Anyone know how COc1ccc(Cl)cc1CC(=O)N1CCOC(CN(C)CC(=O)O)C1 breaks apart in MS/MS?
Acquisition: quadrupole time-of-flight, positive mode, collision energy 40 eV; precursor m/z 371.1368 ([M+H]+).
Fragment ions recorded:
dominant (30-100%): 128.071 [C6H10NO2+], 155.026 [C8H8ClO+]
intermediate (5-30%): 74.061 [C3H8NO+], 100.076 [C5H10NO+], 102.055 [C4H8NO2+], 116.071 [C5H10NO2+], 125.016 [C7H6Cl+], 127.031 [C7H8Cl+], 189.124 [C8H17N2O3+]
minor (0-5%): 82.066 [C5H8N+], 88.076 [C4H10NO+], 91.055 [C7H7+], 143.118 [C7H15N2O+], 153.022, 161.129 [C7H17N2O2+]
CCS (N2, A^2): 178.1
